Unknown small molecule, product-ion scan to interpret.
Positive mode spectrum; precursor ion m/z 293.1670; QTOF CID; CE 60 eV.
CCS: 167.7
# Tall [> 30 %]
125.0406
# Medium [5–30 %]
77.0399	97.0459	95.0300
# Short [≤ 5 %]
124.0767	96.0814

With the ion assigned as [M+H]+, the free molecule has mass 293.1670 - 1.0073 = 292.1597.
Of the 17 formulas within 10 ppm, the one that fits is C16H21FN2O2 (+3.5 ppm, RDBE 7).
Fragment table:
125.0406 C7H6FO+, loss of C9H16N2O
97.0459 C6H6F+, loss of C10H16N2O2
95.0300 C6H4F+, loss of C10H18N2O2
Fragment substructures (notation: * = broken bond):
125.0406 *Cc1cc(O)cc(F)c1
97.0459 *c1cc(*)cc(F)c1
95.0300 *c1cc(*)cc(F)c1
The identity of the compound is c1(F)cc(O)cc(CN2CCC(N3CCCC3=O)CC2)c1, formula C16H21FN2O2.
